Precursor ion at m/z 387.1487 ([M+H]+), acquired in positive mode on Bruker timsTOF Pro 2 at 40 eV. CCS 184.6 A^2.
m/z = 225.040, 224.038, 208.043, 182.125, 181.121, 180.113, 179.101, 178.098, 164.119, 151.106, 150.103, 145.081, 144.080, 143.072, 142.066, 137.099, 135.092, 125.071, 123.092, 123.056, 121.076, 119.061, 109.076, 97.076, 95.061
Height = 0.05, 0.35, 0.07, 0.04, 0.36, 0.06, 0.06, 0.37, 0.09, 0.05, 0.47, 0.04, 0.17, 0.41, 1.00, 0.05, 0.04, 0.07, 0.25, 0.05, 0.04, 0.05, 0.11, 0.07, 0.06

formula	C19H22N4O3S
smiles	CCn1cc(C2CN(S(=O)(=O)c3ccc(C)c4ncccc34)CCO2)cn1
name	5-{[2-(1-ethyl-1H-pyrazol-4-yl)morpholin-4-yl]sulfonyl}-8-methylquinoline
